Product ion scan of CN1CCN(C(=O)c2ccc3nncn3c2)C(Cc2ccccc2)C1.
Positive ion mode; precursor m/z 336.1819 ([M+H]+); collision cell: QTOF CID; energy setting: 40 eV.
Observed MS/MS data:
strong (>30%): 146.0355 [C7H4N3O+]
medium (5-30%): 98.0842 [C5H10N2+] 119.0245 189.0778 [C9H9N4O+] 203.0931 [C10H11N4O+]
weak (<5%): 91.0543 [C7H7+] 117.0708 [C9H9+] 137.0715 [C7H9N2O+]
Collision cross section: 185.8
